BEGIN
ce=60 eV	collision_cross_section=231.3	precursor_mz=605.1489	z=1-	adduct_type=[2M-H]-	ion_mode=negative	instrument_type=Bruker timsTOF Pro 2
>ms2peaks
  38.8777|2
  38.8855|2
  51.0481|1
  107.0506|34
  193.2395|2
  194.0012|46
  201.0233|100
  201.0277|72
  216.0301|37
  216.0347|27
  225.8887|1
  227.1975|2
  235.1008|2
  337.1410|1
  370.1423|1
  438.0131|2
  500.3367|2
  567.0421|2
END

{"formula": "C12H17NO6S", "fragments": "216.0347 C8H10NO4S-, 201.0233 C8H9O4S-, 107.0506 C7H7O-", "smiles": "C(C)C(NS(=O)(=O)c1ccc(OC)cc1OC)C(=O)O", "name": "(2R)-2-(2,4-dimethoxybenzenesulfonamido)butanoic acid"}
